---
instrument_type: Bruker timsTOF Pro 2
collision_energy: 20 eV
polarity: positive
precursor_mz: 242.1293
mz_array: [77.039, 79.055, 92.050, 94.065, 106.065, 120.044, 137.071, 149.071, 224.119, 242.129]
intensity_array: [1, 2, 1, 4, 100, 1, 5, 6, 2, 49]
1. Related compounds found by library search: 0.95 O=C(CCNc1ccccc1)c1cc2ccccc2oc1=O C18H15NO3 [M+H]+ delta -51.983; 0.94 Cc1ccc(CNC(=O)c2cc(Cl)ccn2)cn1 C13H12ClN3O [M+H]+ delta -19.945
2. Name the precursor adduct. [M+H]+
3. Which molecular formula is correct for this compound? C14H15N3O
4. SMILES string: O=C(NCc1ccc(C)nc1)c1cccc(C)n1
